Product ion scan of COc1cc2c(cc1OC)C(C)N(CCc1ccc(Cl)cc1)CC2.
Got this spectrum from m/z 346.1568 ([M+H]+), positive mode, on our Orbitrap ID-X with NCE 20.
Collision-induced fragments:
168.058 = 79 / 179.107 = 112 / 191.107 = 74 / 193.123 = 262 / 346.157 = 1000
